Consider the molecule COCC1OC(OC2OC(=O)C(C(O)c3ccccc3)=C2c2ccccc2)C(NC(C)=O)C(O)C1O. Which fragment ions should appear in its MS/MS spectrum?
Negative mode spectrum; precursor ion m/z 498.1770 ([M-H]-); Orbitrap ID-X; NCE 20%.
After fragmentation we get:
263.070: 999 C17H11O3-, 100.040: 513 C4H6NO2-, 191.086: 47 C15H11-, 59.013: 36 C2H3O2-, 235.076: 31 C16H11O2-, 280.074: 25 C17H12O4-, 160.061: 25 C6H10NO4-
